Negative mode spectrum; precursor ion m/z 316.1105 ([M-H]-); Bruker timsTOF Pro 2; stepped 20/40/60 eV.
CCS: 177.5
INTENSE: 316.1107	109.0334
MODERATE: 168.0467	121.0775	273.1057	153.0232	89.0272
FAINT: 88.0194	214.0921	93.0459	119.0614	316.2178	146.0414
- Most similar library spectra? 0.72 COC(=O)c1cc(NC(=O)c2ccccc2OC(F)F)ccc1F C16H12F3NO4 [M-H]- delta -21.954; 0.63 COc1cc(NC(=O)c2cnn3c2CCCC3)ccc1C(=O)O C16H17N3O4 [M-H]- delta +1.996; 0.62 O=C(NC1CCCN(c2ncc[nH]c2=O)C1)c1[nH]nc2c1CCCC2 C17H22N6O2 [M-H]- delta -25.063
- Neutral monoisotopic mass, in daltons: 317.1176
- Suggest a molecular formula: C16H16FN3O3
- Parent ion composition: C16H15FN3O3-
- Peak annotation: 168.0467 C8H7FNO2-; 153.0232 C7H4FNO2-; 121.0775 C7H9N2-; 109.0334 C6H4FN-; 89.0272 C6H3N-
- Assigned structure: COC(=O)c1ccc(NC(=O)c2[nH]nc3c2CCCC3)cc1F
